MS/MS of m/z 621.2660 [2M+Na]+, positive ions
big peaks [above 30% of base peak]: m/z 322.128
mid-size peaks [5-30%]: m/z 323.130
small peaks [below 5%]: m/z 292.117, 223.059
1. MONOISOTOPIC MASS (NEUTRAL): 299.1382
2. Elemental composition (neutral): C15H17N5O2
3. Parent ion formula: C30H34N10NaO4+
4. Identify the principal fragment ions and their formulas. 322.128 C15H17N5NaO2+
5. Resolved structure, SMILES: O=C(c1ncn(-c2ccccc2)n1)N1CC(NC2COC2)C1
6. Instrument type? Bruker timsTOF Pro 2
7. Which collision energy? 20/40/60 eV combined
8. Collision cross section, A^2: 272.3
